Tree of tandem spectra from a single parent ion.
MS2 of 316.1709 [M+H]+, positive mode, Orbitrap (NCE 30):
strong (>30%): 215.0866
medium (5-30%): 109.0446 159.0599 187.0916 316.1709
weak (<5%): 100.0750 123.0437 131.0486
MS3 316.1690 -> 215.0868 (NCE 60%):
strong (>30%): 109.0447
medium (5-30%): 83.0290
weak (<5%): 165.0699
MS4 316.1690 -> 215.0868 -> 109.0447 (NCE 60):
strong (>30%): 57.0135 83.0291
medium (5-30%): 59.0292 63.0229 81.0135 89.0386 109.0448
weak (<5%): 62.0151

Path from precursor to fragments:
C19H23FNO2+ -(C5H11NO)-> C14H12FO+ -(C7H6O)-> C7H6F+
Formula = C19H22FNO2
Smiles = Fc1ccccc1COc1cccc(CNCC2CCCO2)c1
